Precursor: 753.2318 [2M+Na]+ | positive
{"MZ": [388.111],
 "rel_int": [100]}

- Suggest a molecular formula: C17H20FN3O3S
- Give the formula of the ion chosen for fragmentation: C34H40F2N6NaO6S2+
- What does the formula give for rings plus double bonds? 9
- MS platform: Bruker timsTOF Pro 2
- Collision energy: 20 eV
- Collision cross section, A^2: 260.4
